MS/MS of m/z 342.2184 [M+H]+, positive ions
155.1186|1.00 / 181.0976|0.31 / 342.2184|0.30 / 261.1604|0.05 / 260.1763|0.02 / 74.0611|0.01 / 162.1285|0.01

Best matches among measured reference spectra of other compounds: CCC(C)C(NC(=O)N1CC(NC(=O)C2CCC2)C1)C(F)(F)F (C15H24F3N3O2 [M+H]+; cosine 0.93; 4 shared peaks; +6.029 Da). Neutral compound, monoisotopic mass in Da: 341.2103. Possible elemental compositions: C20H27N3O2 (+2.3 ppm), C12H32ClN7S (-5.0 ppm), C14H32ClN3O4 (+8.8 ppm); 29 CHNOPSFCl formulas within 10 ppm. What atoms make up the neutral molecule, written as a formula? C20H27N3O2. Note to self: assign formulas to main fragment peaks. 181.0976 C9H13N2O2+, 155.1186 C8H15N2O+. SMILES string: C1CCC1C(=O)NC1CN(C(=O)NCC2(C)Cc3ccccc3C2)C1. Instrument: Bruker timsTOF Pro 2. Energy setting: 20 eV. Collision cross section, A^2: 185.3.
